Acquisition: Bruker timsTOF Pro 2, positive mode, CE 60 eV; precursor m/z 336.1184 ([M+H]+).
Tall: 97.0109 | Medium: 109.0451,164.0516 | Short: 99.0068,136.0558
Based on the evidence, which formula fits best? C16H18FN3O2S. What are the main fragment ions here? 164.0516 C9H7FNO+, 109.0451 C7H6F+, 97.0109 C5H5S+. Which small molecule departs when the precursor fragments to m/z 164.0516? C7H12N2OS. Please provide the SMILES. Cc1cc(NCC(=O)N(C)Cc2cccs2)c(C(N)=O)cc1F.
